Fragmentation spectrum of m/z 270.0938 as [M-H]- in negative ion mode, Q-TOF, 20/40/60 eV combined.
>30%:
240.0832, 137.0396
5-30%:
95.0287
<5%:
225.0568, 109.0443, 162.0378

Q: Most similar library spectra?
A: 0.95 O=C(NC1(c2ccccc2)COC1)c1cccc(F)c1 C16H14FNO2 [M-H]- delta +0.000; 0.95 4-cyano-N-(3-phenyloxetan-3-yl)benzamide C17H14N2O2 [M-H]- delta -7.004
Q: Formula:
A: C16H14FNO2
Q: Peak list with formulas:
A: 95.0287 C6H4F-
Q: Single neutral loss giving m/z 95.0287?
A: C10H9NO2
Q: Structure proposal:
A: O=C(NC1(c2ccccc2)COC1)c1ccc(F)cc1
Q: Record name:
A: 4-fluoro-N-(3-phenyloxetan-3-yl)benzamide
